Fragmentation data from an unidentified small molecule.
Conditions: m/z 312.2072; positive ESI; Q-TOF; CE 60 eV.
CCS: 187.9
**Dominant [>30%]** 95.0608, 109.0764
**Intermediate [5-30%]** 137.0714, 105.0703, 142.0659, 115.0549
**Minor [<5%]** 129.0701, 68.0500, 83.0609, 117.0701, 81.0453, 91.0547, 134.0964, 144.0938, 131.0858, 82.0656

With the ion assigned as [M+H]+, the free molecule has mass 312.2072 - 1.0073 = 311.1999.
For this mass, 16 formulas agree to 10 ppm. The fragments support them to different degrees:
C19H25N3O +0.5 ppm, 100%
C16H26FN3O2 -3.2 ppm, 93%
C17H30NO2P -4.8 ppm, 16%
C18H30ClNO -5.4 ppm, 10%
C12H22FN9 +5.5 ppm, 92%
Final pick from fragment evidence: C19H25N3O, at +0.5 ppm, RDBE 9.
Fragments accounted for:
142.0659 C10H8N+, loss of C9H18N2O
137.0714 C7H9N2O+, loss of C12H17N
109.0764 C6H9N2+, loss of C13H17NO
105.0703 C8H9+, loss of C11H17N3O
95.0608 C5H7N2+, loss of C14H19NO
Hence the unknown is Cc1ccc(C2CC(C)N(C(=O)CCc3cncn3C)C2)cc1, corresponding to C19H25N3O.
